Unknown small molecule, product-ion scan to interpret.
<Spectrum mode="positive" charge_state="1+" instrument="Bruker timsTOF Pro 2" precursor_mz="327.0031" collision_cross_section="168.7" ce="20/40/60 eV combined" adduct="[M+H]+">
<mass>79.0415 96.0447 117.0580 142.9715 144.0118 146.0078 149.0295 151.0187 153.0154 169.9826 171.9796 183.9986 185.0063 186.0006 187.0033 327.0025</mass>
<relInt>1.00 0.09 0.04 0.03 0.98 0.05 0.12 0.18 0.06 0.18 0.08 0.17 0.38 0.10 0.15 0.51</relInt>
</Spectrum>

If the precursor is [M+H]+, then M = 327.0031 - 1.0073 = 325.9958 Da.
Elemental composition C13H11ClN2O2S2 (+2.4 ppm, RDBE 9), picked from 110 formulas within 10 ppm.
Subformula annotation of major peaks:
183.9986 C8H7ClNS+, loss of C5H5NO2S
169.9826 C7H5ClNS+, loss of C6H7NO2S
149.0295 C8H7NS+, loss of C5H5ClNO2S
144.0118 C5H6NO2S+, loss of C8H6ClNS
142.9715 C6H4ClS+, loss of C7H8N2O2S
117.0580 C8H7N+, loss of C5H5ClNO2S2
79.0415 C5H5N+, loss of C8H7ClNO2S2
Compound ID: 6-chloro-4-(pyridine-3-sulfonyl)-3,4-dihydro-2H-1,4-benzothiazine; molecular formula C13H11ClN2O2S2; SMILES O=S(=O)(c1cccnc1)N1CCSc2ccc(Cl)cc21
